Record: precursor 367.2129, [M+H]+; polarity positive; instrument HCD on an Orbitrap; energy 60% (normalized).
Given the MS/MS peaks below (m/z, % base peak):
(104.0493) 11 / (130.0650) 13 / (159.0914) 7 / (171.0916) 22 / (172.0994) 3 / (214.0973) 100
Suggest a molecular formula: C21H26N4O2
Structural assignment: COC1C2CC3CN(C(=O)NCc4cnc(C)n4-c4ccccc4)C1C3C2
